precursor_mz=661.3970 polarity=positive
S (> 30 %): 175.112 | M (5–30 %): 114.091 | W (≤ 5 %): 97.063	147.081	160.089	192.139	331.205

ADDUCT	[2M+H]+
FORMULA	C19H26N2O3
SMILES	N(CC1CCCc2cc(OC)ccc21)C(=O)NC1CC2CCC1O2
INSTRUMENT	Bruker timsTOF Pro 2
COLLISION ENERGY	60 eV
CCS	260.4
